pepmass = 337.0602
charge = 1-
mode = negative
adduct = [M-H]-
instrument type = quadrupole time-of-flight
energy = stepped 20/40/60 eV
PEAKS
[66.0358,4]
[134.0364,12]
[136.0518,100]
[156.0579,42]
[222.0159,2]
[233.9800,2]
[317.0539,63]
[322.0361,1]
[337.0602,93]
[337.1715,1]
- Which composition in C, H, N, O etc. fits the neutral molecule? C14H15FN4OS2
- Interpreted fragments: 317.0539 C14H13N4OS2-
- Determine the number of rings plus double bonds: 9
- Structure, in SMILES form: CSc1ccc(-c2nsc(NC(=O)N3CCC(F)C3)n2)cc1
- Proposed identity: (3S)-3-fluoro-N-{3-[4-(methylsulfanyl)phenyl]-1,2,4-thiadiazol-5-yl}pyrrolidine-1-carboxamide
